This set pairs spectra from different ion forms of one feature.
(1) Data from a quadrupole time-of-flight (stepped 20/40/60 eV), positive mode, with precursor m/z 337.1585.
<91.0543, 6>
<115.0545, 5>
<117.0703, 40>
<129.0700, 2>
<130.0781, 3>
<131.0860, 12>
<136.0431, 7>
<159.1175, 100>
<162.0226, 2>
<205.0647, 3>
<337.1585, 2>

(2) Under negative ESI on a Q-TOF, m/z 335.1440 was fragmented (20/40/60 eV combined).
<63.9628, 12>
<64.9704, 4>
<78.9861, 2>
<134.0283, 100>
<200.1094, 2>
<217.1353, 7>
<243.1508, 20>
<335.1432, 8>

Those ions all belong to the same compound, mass 336.1512 from 337.1585 as [M+H]+, 336.1513 from 335.1440 as [M-H]-.
{"formula": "C17H24N2O3S", "fragments": "from the [M+H]+ precursor, 159.1175 C12H15+; 136.0431 C4H10NO2S+; 131.0860 C10H11+; 117.0703 C9H9+; 91.0543 C7H7+", "smiles": "CC(NC(=O)N1CCS(=O)(=O)CC1)c1ccc2c(c1)CCCC2"}
